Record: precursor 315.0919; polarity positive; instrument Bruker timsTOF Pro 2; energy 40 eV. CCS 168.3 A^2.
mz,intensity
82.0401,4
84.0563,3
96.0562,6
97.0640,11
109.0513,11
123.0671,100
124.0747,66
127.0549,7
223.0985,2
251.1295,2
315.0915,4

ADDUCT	[M+H]+
FORMULA	C15H14N4O2S
SMILES	O=S(=O)(c1ccc2ccccc2c1)N1CCCn2ncnc21
